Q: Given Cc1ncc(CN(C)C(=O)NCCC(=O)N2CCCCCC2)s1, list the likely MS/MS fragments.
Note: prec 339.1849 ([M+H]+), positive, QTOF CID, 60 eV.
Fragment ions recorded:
tall: [100.022, 100.112, 112.022, 126.092, 154.123]
medium: [70.996, 83.086, 98.097, 155.028]
short: [81.071, 126.129, 197.129]
